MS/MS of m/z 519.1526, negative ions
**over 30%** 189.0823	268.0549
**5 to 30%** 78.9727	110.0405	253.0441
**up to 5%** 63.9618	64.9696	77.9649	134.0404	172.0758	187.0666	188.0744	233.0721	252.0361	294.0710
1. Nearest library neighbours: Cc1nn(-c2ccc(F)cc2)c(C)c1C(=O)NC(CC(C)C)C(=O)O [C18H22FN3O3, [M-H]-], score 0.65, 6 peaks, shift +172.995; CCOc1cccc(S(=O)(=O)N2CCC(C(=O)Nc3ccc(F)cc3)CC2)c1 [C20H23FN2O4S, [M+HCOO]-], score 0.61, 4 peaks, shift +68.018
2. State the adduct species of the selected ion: [M+HCOO]-
3. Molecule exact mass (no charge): 474.1537
4. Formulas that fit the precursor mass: C24H28FN2O3PS (+0.4 ppm), C15H26ClF3N8O2S (+0.8 ppm), C23H24F2N4O3S (+1.4 ppm), C22H29ClF2N2O3S (-2.4 ppm), C19H23N8O5P (+3.2 ppm); 172 CHNOPSFCl formulas within 5 ppm
5. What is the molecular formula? C23H24F2N4O3S
6. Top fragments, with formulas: 110.0405 C6H5FN-, 78.9727 HNO2S-
7. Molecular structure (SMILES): Cc1nn(-c2ccc(F)cc2)c(C)c1S(=O)(=O)N1CCC(C(=O)Nc2ccccc2F)CC1
8. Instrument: Orbitrap ID-X
9. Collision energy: 60% (normalized)
